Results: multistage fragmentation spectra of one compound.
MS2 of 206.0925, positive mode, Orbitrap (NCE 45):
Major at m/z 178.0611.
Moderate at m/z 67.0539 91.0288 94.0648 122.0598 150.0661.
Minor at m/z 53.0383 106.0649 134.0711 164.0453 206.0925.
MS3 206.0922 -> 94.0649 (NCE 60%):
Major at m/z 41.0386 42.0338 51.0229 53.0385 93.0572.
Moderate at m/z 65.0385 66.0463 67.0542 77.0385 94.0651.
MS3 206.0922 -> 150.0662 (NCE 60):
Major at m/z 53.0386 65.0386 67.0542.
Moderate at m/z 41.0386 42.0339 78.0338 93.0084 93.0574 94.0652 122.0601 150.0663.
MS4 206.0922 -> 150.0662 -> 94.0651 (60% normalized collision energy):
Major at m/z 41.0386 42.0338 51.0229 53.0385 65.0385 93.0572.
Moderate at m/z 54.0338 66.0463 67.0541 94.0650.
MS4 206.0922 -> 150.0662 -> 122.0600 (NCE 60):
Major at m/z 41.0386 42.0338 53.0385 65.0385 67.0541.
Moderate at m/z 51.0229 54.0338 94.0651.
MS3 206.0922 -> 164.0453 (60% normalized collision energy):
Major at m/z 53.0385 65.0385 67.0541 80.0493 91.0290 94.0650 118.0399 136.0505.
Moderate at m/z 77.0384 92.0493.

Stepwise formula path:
C10H12N3O2+ -(C3H4O)-> C7H8N3O+ -(CN2O)-> C6H8N+
C10H12N3O2+ -(C3H4O)-> C7H8N3O+ -(N2)-> C7H8NO+
C10H12N3O2+ -(C3H6)-> C7H6N3O2+
What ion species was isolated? [M+H]+. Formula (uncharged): C10H11N3O2. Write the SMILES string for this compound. OC(=O)c1cc(C)nc2c1cnn2CC.
